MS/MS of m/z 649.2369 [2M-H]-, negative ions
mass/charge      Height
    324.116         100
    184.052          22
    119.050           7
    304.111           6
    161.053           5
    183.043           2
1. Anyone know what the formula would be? C18H16FN3O2
2. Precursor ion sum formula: C36H31F2N6O4-
3. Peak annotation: 324.116 C18H15FN3O2-, 184.052 C10H6N3O-, 119.050 C8H7O-
4. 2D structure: CC(NC(=O)c1c[nH]nc1-c1ccccc1F)c1cccc(O)c1
5. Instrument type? Bruker timsTOF Pro 2
6. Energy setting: stepped 20/40/60 eV
7. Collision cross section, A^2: 243.5
